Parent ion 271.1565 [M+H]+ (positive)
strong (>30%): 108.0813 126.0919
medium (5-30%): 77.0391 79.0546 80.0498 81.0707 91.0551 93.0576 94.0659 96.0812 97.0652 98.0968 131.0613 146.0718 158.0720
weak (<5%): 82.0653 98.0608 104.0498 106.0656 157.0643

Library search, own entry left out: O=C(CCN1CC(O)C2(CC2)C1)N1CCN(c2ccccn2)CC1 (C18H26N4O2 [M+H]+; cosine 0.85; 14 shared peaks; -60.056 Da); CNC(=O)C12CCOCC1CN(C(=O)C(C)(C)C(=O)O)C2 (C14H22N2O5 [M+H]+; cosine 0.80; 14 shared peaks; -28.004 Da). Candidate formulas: C12H19FN4O2 (+0.1 ppm), C15H18N4O (+4.3 ppm), C11H23FO6 (+5.0 ppm), C15H26S2 (+6.0 ppm), C12H22N4OS (-8.2 ppm); 14 CHNOPSFCl formulas within 10 ppm. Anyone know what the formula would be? C15H18N4O. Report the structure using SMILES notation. OC1CN(Cc2ncnn2-c2ccccc2)CC12CC2. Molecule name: 5-[(1-phenyl-1H-1,2,4-triazol-5-yl)methyl]-5-azaspiro[2.4]heptan-7-ol. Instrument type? Bruker timsTOF Pro 2. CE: 40 eV. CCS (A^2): 166.1.
